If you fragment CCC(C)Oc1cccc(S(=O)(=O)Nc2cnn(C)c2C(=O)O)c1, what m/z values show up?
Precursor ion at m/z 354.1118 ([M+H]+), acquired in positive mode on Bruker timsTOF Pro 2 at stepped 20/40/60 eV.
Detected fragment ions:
96.056:54[C4H6N3+] 123.043:21 124.051:40[C5H6N3O+] 141.054:100 216.077:22 280.039:70[C11H10N3O4S+] 298.050:30[C11H12N3O5S+] 354.112:30[C15H20N3O5S+]
